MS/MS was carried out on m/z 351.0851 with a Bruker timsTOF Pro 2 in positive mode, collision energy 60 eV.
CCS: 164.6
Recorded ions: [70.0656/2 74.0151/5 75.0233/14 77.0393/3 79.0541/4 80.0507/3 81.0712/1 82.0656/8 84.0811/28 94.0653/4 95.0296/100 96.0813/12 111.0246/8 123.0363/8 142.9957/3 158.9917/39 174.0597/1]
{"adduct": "[M+H]+", "fragments": "158.9917 C6H4FO2S+, 95.0296 C6H4F+, 84.0811 C5H10N+", "diagnostic_ions": "84.0811 = tetrahydropyridinium (piperidine type)", "formula": "C13H19FN2O4S2", "groups": "sulfonamide, benzene ring, piperidine, aryl fluoride", "smiles": "CS(=O)(=O)NCC1CCCCN1S(=O)(=O)c1ccccc1F"}
